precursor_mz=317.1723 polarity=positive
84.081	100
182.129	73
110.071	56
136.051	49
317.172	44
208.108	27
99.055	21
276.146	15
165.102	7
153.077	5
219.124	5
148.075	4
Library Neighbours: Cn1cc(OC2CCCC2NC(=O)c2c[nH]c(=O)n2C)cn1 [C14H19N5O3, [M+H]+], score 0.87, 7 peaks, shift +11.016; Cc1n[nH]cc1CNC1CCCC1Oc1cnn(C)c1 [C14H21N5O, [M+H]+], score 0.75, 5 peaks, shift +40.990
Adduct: [M+H]+
Neutral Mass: 316.1648
Formula: C15H20N6O2
Precursor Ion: C15H21N6O2+
Fragments: 208.108 C10H14N3O2+, 182.129 C9H16N3O+, 136.051 C6H6N3O+, 110.071 C5H8N3+, 84.081 C5H10N+
Smiles: Cc1ncc(NC(=O)NC2CCCC2Oc2cnn(C)c2)cn1
Name: rac-3-[(1R,2S)-2-[(1-methyl-1H-pyrazol-4-yl)oxy]cyclopentyl]-1-(2-methylpyrimidin-5-yl)urea
Instrument: Orbitrap ID-X
Collision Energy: NCE 20%
